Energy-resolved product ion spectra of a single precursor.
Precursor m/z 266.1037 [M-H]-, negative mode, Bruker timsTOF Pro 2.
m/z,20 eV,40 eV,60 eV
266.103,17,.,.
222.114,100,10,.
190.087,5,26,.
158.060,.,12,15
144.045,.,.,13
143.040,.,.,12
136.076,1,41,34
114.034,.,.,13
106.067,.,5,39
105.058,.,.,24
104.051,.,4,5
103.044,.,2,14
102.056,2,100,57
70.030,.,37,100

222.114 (C12H16NO3-) dominates at low energy and 70.030 (C3H4NO-) at high energy.
Question: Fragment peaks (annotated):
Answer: 222.114 C12H16NO3-, 190.087 C11H12NO2-, 144.045 C9H6NO-, 143.040 C9H5NO-, 136.076 C8H10NO-, 114.034 C8H4N-, 106.067 C7H8N-, 103.044 C7H5N-
Question: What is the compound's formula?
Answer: C13H17NO5
Question: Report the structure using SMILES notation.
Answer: COCc1cc(NC(=O)C(C)OC)cc(C(=O)O)c1
